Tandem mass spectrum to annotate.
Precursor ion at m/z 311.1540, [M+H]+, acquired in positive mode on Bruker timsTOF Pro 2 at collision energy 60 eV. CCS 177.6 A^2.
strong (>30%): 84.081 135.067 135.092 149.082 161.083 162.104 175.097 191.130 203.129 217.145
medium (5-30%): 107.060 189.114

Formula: C14H22N4O2S
Groups: aniline nitrogen; piperidine; pyrimidine
Name: 2-methyl-4-[6-(piperidin-1-yl)pyrimidin-4-yl]-1lambda6-thiomorpholine-1,1-dione
Smiles: CC1CN(c2cc(N3CCCCC3)ncn2)CCS1(=O)=O
